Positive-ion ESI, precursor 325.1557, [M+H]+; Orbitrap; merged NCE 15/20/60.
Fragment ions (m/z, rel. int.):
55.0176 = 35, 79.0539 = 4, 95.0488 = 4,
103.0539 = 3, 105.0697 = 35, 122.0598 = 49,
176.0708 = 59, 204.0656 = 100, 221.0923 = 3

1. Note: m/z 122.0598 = C7H8NO+
2. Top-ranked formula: C19H20N2O3
3. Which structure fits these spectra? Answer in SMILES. c1ccccc1C(C)NC(=O)CN1C(=O)CCOc2ccccc21
